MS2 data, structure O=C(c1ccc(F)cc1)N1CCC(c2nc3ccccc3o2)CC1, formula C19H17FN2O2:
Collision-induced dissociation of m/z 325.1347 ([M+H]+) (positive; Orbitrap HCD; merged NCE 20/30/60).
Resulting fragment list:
strong (>30%): 123.024 325.135
medium (5-30%): 113.039 123.034
